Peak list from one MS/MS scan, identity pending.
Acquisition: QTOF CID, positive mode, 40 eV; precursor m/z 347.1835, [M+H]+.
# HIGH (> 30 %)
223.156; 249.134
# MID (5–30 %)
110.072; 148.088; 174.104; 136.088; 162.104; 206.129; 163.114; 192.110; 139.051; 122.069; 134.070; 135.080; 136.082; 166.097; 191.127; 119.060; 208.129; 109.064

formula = C16H22N6O3
smiles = COc1c(C(=O)NCC2CC(OC)CN2c2ccncn2)cnn1C
